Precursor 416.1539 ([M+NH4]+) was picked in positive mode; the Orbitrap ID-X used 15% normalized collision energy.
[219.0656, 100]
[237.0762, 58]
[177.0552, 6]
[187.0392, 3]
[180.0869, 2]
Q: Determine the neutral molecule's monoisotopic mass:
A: 398.1213
Q: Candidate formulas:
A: C13H22ClF2N6O2P (+0.6 ppm), C18H22O10 (-3.1 ppm), C10H14F4N10O3 (+3.6 ppm); 92 CHNOPSFCl formulas within 5 ppm
Q: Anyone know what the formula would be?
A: C18H22O10
Q: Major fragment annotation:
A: 237.0762 C12H13O5+; 219.0656 C12H11O4+; 177.0552 C10H9O3+
Q: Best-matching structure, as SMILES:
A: COc1cc2occc2c(OC2OC(CO)C(O)C(O)C2O)c1CCC(=O)O
Q: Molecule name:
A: 5-Benzofuranpropanoic acid, 4-(beta-D-glucopyranosyloxy)-6-methoxy-
